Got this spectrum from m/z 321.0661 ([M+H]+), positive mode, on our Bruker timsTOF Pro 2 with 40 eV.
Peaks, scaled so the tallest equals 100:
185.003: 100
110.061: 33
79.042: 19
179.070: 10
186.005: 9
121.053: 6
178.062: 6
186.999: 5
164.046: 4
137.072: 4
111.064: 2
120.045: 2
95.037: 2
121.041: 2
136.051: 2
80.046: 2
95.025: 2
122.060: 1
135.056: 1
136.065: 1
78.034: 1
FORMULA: C13H12N4O4S
SMILES: S(=O)(=O)(Nc1nnc(-c2cc(C)oc2C)o1)c1cccnc1
